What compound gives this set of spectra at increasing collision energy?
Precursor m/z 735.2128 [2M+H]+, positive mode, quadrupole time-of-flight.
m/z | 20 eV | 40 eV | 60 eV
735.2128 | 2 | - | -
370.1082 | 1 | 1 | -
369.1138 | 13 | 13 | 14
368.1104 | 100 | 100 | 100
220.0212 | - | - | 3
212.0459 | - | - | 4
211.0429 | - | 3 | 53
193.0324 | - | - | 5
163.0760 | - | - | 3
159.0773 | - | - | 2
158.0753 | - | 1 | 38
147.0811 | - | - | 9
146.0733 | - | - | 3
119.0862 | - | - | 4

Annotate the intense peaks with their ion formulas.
158.0753 C6H12N3S+
What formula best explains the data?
C16H21N3O3S2
Can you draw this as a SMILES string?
CC1(C)Cc2cccc(S(=O)(=O)Nc3nnc(C(C)(C)C)s3)c2O1
